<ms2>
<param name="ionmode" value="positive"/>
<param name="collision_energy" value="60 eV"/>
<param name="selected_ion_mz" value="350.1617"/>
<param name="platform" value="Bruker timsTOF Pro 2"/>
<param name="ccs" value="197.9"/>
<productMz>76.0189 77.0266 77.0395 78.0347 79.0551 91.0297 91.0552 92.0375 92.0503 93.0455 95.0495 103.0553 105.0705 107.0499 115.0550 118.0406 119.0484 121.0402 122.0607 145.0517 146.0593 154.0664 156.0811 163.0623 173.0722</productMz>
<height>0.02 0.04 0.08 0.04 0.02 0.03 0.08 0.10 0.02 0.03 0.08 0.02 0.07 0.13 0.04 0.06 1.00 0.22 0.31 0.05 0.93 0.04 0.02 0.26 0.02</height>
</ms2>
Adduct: [M+H]+
Candidate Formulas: C19H19N5O2 (+1.6 ppm), C9H25F2N7OS2 (+4.1 ppm), C12H24N5O5P (+8.4 ppm), C11H26F2N3O5P (-9.7 ppm); 55 CHNOPSFCl formulas within 10 ppm
Formula: C19H19N5O2
Diagnostic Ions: 91.0552 = benzyl/tropylium, 77.0395 = phenyl
Smiles: O=C(NCc1ccccc1OCC1CC1)c1ccnc(-n2cncn2)c1
